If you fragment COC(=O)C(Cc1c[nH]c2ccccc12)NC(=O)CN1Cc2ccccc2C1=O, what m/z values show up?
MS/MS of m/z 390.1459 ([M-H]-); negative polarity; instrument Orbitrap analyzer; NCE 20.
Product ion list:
m/z=44.9976 | abundance=7 | annotation=CHO2-; m/z=132.0444 | abundance=15 | annotation=C8H6NO-; m/z=138.0549 | abundance=18; m/z=229.0600 | abundance=100 | annotation=C12H9N2O3-; m/z=261.0862 | abundance=17 | annotation=C13H13N2O4-
